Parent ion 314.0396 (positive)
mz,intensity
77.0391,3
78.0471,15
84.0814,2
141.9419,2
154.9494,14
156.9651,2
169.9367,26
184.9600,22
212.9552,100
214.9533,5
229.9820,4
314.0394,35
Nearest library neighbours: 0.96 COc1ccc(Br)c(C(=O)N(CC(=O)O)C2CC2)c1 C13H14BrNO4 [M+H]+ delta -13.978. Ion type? [M+H]+. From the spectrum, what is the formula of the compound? C13H16BrNO3. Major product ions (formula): 229.9820 C8H9BrNO2+; 212.9552 C8H6BrO2+; 184.9600 C7H6BrO+; 169.9367 C6H3BrO+; 154.9494 C6H4Br+; 78.0471 C6H6+. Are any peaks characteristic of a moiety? 77.0391 = phenyl. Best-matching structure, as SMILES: COc1ccc(Br)c(C(=O)NC2CCOC2C)c1. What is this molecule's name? 2-bromo-5-methoxy-N-[(2R,3R)-2-methyloxolan-3-yl]benzamide. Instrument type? Bruker timsTOF Pro 2. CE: 20/40/60 eV combined. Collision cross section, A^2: 159.1.
